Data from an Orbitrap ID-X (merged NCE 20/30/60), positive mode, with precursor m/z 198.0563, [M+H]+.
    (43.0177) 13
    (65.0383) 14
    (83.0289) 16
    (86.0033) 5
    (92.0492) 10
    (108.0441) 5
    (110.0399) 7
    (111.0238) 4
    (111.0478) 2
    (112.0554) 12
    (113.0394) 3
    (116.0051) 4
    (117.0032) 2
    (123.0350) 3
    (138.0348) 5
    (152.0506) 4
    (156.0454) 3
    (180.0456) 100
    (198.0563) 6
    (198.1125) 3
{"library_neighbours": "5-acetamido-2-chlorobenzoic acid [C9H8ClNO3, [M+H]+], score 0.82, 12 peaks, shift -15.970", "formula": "C9H8FNO3", "fragments": "180.0456 C9H7FNO2+; 138.0348 C7H5FNO+; 112.0554 C6H7FN+; 111.0238 C6H4FO+; 110.0399 C6H5FN+; 108.0441 C6H6NO+; 92.0492 C6H6N+; 43.0177 C2H3O+", "smiles": "CC(=O)Nc1ccc(F)c(C(=O)O)c1", "name": "5-acetamido-2-fluorobenzoic acid"}
